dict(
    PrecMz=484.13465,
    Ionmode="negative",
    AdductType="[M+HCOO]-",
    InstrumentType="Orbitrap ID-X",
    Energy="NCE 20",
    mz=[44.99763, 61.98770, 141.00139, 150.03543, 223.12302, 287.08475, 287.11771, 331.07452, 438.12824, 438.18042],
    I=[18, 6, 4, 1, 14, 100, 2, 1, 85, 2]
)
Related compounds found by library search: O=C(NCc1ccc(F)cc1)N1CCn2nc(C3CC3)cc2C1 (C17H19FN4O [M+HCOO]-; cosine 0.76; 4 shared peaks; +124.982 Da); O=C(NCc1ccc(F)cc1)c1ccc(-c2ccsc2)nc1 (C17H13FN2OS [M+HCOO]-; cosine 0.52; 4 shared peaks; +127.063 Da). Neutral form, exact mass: 439.1366. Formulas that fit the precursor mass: C23H22FN3O3S (-0.3 ppm), C12H31Cl2N7O2S2 (+1.5 ppm), C18H23ClFN7OS (+1.6 ppm), C21H22ClN7S (+4.2 ppm), C19H21F3N5O2P (-4.7 ppm); 113 CHNOPSFCl formulas within 5 ppm. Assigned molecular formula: C23H22FN3O3S. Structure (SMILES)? O=C(NCc1ccc(F)cc1)Nc1ccc2c(c1)N(S(=O)(=O)c1ccccc1)CCC2.
